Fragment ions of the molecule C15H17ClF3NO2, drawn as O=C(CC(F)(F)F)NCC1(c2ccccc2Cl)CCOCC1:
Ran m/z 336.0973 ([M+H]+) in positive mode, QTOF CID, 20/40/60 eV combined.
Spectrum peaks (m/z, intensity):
125.0156  100 C7H6Cl+
128.0623  27 C10H8+
156.0936  23 C12H12+
163.0316  27
179.0626  23 C11H12Cl+
191.0627  53 C12H12Cl+
336.0976  49 C15H18ClF3NO2+
CCS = 161.8
